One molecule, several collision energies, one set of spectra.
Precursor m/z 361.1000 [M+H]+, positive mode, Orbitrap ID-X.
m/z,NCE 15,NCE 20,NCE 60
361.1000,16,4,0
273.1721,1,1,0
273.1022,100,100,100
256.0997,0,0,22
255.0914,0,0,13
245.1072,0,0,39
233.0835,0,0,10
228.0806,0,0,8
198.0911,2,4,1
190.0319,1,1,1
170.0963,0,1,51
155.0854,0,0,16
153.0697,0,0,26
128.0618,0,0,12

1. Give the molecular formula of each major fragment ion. 273.1022 C18H13N2O+; 256.0997 C18H12N2+; 255.0914 C18H11N2+; 245.1072 C17H13N2+; 170.0963 C12H12N+; 128.0618 C10H8+
2. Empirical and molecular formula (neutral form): C21H16N2O2S
3. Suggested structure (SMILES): CC1SC2(C(=O)Nc3ccccc32)N(c2ccc3ccccc3c2)C1=O
4. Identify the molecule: 5'-methyl-3'-(2-naphthyl)-1,3-dihydrospiro(2H-indole-3,2'-[1,3]-thiazolidine)-2,4'-dione
